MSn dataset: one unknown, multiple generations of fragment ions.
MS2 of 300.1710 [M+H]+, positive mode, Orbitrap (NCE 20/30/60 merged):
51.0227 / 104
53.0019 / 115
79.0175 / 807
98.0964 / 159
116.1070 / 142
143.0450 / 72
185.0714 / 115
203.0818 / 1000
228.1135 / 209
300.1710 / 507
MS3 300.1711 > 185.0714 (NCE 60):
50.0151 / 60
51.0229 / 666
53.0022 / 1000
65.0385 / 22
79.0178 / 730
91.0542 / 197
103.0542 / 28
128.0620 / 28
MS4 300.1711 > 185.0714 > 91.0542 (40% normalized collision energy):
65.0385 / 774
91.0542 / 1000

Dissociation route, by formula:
C17H22N3O2+ -(C6H13NO)-> C11H9N2O+ -(C4H2N2O)-> C7H7+
Composition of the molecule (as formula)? C17H21N3O2. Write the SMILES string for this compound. c1(C(=O)N2CCOC(CC)C2)cc(Cc2ccccc2)[nH]n1.
